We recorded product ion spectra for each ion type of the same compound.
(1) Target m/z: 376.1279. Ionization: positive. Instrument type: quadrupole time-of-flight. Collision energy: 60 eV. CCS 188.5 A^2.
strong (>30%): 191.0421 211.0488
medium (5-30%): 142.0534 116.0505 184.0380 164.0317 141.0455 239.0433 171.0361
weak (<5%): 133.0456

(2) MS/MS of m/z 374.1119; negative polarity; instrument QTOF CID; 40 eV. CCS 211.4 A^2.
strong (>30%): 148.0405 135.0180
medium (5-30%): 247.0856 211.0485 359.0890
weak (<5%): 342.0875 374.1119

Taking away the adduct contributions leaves 375.1206 from 376.1279 as [M+H]+; 375.1192 from 374.1119 as [M-H]-.
Give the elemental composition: C19H16F3N3O2
Peak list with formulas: from the [M+H]+ precursor, 239.0433 C11H6F3N2O+; 211.0488 C10H6F3N2+
Q: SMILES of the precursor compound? COc1ccc(C)cc1NC(=O)c1cccc(-n2ccc(C(F)(F)F)n2)c1
